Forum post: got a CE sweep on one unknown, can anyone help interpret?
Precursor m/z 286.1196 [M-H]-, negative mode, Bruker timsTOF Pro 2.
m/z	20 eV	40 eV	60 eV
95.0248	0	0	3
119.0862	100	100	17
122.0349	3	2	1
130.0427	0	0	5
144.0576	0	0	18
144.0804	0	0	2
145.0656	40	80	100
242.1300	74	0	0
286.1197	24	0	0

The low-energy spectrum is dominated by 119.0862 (C9H11-), the high-energy spectrum by 145.0656 (C10H9O-).
Formula: C15H17N3O3
Smiles: Cc1cc(C)cc(CC(=O)Nc2cnn(CC(=O)O)c2)c1
